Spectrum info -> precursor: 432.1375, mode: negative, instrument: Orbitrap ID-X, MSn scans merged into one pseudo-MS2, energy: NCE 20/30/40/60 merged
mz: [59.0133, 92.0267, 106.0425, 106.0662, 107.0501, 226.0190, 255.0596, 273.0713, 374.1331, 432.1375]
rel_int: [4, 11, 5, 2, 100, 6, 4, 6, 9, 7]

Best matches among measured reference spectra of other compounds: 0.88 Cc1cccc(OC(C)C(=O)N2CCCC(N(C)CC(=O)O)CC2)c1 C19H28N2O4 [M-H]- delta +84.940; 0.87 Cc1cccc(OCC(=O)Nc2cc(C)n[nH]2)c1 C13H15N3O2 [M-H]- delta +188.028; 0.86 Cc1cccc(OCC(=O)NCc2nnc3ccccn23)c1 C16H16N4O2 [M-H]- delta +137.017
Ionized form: [M-H]-
Calculate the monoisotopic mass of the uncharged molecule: 433.1460
Best-fit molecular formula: C24H23N3O3S
Assign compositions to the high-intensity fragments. 374.1331 C22H20N3OS-, 107.0501 C7H7O-, 106.0425 C7H6O-, 92.0267 C6H4O-, 59.0133 C2H3O2-
Elucidated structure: CCN1C(=O)c2cccnc2Sc2cc(CNC(=O)COc3cccc(C)c3)ccc21
Name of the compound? N-[(6-ETHYL-5-OXO-5,6-DIHYDROPYRIDO[2,3-B][1,5]BENZOTHIAZEPIN-9-YL)METHYL]-2-(3-METHYLPHENOXY)ACETAMIDE
